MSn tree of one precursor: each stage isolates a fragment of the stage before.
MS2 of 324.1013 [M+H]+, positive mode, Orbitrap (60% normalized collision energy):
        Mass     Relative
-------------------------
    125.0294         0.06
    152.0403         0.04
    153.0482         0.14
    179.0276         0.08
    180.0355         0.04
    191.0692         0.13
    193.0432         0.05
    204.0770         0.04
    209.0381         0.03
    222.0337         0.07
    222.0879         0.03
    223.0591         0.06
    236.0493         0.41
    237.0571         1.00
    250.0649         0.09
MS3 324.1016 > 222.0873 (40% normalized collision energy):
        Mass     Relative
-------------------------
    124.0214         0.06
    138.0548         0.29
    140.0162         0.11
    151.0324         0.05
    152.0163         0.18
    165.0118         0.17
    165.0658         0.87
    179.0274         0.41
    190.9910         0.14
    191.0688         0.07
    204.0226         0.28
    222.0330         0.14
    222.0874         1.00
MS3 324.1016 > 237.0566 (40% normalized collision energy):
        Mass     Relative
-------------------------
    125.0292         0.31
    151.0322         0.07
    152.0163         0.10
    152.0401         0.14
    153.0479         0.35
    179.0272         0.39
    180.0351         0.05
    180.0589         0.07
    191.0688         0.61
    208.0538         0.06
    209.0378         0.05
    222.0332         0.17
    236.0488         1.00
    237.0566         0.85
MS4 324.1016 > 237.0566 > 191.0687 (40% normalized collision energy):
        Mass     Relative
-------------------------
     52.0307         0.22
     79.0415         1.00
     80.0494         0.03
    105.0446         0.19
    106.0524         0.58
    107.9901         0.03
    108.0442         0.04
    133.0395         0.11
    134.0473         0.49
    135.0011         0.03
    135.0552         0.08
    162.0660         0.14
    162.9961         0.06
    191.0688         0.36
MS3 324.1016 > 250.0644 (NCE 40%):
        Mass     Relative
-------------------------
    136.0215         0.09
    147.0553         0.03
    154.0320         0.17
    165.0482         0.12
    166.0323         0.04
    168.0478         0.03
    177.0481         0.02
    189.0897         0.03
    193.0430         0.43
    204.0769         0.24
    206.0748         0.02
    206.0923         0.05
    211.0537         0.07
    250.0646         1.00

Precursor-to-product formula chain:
C14H18N3O4S+ -(C4H7O2)-> C10H11N3O2S+ -(CH2S)-> C9H9N3O2+
C14H18N3O4S+ -(C3H6O2)-> C11H12N3O2S+
FORMULA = C14H17N3O4S
SMILES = CCOC(=O)CSc1c(C)cnc2c1c(=O)n(C)c(=O)n2C
